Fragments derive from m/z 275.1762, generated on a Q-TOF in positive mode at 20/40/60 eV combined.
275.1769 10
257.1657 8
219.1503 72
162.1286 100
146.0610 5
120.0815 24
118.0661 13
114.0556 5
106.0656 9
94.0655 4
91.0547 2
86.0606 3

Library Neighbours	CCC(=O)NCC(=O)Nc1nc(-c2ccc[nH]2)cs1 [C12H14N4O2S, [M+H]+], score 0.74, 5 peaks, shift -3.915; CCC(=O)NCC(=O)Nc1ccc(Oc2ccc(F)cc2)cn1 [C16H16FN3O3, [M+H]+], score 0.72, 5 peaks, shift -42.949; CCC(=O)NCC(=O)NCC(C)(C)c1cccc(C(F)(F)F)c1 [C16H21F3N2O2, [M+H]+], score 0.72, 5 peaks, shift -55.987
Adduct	[M+H]+
Neutral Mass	274.1681
Formula	C16H22N2O2
Fragments	257.1657 C16H21N2O+, 219.1503 C13H19N2O+, 162.1286 C11H16N+, 146.0610 C9H8NO+, 120.0815 C8H10N+, 118.0661 C8H8N+, 114.0556 C5H8NO2+, 106.0656 C7H8N+
Neutral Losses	H2O (water) to 257.1657
Smiles	CCC(=O)NCC(=O)N1CCCC(C)c2ccccc21
